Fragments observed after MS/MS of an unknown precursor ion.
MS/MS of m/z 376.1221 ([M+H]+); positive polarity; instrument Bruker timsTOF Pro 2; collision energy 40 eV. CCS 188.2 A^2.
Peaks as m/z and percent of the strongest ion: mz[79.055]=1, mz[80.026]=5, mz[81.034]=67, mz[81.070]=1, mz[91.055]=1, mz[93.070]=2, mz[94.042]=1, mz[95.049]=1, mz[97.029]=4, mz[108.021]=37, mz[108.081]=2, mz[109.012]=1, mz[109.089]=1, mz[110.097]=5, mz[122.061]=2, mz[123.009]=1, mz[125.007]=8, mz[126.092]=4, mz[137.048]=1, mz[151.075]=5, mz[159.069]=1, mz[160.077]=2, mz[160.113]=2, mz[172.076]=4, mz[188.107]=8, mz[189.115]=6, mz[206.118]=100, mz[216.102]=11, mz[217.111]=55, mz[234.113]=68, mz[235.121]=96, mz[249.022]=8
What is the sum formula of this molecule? C19H21NO5S
Structure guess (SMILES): O=C(c1ccc(CS(=O)(=O)c2ccccc2)o1)N1CC2CCC(O)C2C1
